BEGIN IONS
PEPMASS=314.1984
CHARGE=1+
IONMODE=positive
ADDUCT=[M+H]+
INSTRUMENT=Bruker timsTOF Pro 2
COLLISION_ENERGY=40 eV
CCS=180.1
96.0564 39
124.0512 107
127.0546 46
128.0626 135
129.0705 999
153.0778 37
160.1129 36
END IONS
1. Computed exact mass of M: 313.1903
2. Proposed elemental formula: C17H23N5O
3. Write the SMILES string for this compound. CCn1nncc1C(=O)NCC1(N(C)C)Cc2ccccc2C1
